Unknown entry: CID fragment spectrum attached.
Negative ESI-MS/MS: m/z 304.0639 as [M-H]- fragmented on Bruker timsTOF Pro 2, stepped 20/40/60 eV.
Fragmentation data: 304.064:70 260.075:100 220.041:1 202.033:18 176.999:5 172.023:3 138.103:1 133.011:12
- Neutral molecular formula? C15H15NO4S
- Candidate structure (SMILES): O=C(O)CC1COCCN1C(=O)c1ccc2sccc2c1
